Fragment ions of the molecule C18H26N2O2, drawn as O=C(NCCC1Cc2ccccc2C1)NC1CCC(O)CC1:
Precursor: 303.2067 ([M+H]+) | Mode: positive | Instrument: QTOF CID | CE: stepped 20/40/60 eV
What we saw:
303.207:999[C18H27N2O2+] 285.197:25[C18H25N2O+] 205.134:82[C12H17N2O+] 162.129:78[C11H16N+] 145.102:447[C11H13+] 143.087:22[C11H11+] 130.078:53[C10H10+] 129.071:25[C10H9+] 117.071:231[C9H9+] 116.108:36[C6H14NO+] 115.055:71[C9H7+] 105.071:53[C8H9+] 98.098:39[C6H12N+] 91.055:76[C7H7+] 81.071:79[C6H9+] 79.055:35[C6H7+]
